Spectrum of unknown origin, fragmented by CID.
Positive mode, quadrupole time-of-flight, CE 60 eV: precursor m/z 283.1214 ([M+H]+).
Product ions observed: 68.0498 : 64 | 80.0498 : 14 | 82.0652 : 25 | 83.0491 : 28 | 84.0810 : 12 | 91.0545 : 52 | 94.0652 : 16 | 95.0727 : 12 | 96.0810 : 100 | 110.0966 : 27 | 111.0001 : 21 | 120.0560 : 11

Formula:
C14H19ClN2O2
Compound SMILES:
CC1CN(CCOc2ccc(Cl)cc2)CC1C(N)=O
